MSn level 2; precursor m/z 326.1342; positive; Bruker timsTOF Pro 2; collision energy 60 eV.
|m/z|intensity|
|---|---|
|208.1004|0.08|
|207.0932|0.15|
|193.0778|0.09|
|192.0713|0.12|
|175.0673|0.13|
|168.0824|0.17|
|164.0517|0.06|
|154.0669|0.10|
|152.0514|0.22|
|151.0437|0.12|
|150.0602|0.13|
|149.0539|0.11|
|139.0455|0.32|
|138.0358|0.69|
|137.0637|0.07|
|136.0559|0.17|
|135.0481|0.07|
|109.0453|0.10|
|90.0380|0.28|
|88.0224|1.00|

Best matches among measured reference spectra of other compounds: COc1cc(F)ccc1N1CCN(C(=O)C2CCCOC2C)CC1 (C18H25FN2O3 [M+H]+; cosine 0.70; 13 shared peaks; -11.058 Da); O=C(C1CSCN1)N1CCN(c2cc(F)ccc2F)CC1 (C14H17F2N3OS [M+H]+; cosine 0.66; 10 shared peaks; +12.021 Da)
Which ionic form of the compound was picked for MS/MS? [M+H]+
Q: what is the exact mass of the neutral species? 325.1260
Formula: C15H20FN3O2S
Assign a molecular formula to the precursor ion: C15H21FN3O2S+
Identify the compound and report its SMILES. COc1cc(F)ccc1N1CCN(C(=O)C2CSCN2)CC1
